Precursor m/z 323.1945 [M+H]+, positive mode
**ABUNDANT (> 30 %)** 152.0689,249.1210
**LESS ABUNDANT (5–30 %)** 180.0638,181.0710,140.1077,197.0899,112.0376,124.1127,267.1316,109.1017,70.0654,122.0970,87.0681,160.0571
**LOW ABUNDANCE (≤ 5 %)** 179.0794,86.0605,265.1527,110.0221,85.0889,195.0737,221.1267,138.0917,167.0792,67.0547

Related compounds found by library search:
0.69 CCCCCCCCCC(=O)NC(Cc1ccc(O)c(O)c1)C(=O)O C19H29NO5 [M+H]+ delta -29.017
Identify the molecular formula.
C15H25F3N2O2
Which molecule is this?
3-[(2,2,5,5-tetramethyloxolan-3-yl)amino]-1-(2,2,2-trifluoroethyl)piperidin-2-one
Which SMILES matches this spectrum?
CC1(C)CC(NC2CCCN(CC(F)(F)F)C2=O)C(C)(C)O1
Which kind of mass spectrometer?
Bruker timsTOF Pro 2
CE:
40 eV
Collision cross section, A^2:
173.0
